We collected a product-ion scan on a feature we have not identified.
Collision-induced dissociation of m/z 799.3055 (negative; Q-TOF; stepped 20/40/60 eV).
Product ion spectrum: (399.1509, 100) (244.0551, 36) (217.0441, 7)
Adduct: [2M-H]-
Formula: C20H24N4O3S
Groups: lactam; urea; benzene ring; thiazole
Smiles: CC1(CNC(=O)Nc2nc(-c3ccc4c(c3)CCC(=O)N4)cs2)CCOCC1
